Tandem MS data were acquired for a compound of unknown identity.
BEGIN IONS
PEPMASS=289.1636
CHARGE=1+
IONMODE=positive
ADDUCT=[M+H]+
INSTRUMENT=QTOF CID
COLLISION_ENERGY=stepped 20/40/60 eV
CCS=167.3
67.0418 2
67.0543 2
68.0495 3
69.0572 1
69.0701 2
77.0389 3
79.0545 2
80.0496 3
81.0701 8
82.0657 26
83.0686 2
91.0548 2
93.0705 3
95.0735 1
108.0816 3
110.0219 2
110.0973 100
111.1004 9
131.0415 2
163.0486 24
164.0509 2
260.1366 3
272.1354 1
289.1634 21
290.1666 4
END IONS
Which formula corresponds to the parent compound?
C13H19F3N4
Structure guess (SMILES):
Cn1nc(C(F)(F)F)cc1CNC1CCNC12CCC2
